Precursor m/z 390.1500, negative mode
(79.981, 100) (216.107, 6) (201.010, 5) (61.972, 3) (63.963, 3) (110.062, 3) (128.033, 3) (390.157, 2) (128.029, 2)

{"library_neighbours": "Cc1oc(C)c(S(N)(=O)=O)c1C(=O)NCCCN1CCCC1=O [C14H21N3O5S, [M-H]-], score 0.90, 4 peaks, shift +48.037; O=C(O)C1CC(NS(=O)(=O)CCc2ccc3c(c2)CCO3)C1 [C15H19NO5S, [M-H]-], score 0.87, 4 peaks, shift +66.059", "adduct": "[M-H]-", "formula": "C19H25N3O4S", "precursor_ion": "C19H24N3O4S-", "groups": "amide; aniline nitrogen; sulfonamide; benzene ring; piperazine; furan", "smiles": "Cc1cccc(N2CCN(C(=O)c3c(C)oc(C)c3S(N)(=O)=O)CC2)c1C", "instrument": "Bruker timsTOF Pro 2", "collision_energy": "40 eV", "ccs": "197.8"}
